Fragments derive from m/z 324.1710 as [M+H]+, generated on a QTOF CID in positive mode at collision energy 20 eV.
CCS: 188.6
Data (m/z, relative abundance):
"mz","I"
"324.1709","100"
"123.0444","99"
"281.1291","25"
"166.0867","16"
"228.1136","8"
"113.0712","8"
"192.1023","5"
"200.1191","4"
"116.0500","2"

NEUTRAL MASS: 323.1634
FRAGMENTS: 281.1291 C17H17N2O2+, 228.1136 C13H14N3O+, 200.1191 C12H14N3+, 192.1023 C11H14NO2+, 166.0867 C9H12NO2+, 123.0444 C7H7O2+, 113.0712 C5H9N2O+
FORMULA: C19H21N3O2
RDBE: 11
NAME: 4-{[4-(5-ethylfuran-2-carbonyl)piperazin-1-yl]methyl}benzonitrile
SMILES: CCc1ccc(C(=O)N2CCN(Cc3ccc(C#N)cc3)CC2)o1
